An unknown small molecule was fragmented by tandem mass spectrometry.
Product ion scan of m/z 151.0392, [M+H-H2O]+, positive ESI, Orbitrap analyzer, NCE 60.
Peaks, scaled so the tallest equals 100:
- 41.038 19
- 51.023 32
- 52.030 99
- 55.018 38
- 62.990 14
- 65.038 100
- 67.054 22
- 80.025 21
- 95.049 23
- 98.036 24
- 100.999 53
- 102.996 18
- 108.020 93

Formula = C8H8O4
Name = 3,4-Dihydroxy-5-methoxybenzaldehyde
Smiles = c1(C=O)cc(O)c(O)c(OC)c1
Reported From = Pluchea indica
